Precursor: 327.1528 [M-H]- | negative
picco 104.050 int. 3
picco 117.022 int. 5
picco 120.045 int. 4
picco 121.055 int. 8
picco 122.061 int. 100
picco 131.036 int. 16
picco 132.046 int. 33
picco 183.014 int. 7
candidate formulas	C16H22F2N2O3 (+0.7 ppm), C21H25ClO (+2.1 ppm), C9H19F3N8O2 (+5.4 ppm), C16H22F6 (-7.6 ppm); 42 CHNOPSFCl formulas within 10 ppm
formula	C16H22F2N2O3
fragments	183.014 C8H3F2NO2-, 131.036 C8H5NO-, 122.061 C7H8NO-, 120.045 C7H6NO-, 104.050 C7H6N-
smiles	Cc1cccc(OC(F)F)c1NC(=O)CNC(=O)CC(C)(C)C
instrument	Bruker timsTOF Pro 2
collision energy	60 eV
ccs	183.7
